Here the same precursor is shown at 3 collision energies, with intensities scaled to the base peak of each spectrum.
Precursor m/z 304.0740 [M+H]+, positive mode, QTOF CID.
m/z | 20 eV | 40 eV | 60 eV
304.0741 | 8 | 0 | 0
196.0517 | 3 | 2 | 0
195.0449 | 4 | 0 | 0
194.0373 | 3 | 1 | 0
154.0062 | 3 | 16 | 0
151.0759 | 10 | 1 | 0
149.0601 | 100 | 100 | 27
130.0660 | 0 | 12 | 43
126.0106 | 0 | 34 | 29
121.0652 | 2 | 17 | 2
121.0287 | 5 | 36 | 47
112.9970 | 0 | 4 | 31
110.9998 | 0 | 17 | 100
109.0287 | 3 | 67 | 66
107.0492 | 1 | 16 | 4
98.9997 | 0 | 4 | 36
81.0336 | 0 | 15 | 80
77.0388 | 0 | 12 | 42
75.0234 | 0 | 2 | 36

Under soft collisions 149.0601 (C9H9O2+) leads; under hard collisions 110.9998 (C6H4Cl+) leads.
Annotate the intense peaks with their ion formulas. 154.0062 C7H5ClNO+, 149.0601 C9H9O2+, 130.0660 C9H8N+, 126.0106 C6H5ClN+, 121.0652 C8H9O+, 121.0287 C7H5O2+, 110.9998 C6H4Cl+, 109.0287 C6H5O2+
Elemental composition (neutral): C16H14ClNO3
Putative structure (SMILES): CC1Oc2ccccc2OC1C(=O)Nc1cccc(Cl)c1
